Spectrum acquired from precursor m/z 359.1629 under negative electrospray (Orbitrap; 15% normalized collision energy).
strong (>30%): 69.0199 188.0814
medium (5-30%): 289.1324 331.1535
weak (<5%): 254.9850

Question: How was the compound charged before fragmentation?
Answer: [M-H]-
Question: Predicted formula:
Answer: C20H20N6O
Question: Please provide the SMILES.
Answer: O=C(NCCc1c[nH]c2ccccc12)C(Cn1cnnn1)c1ccccc1
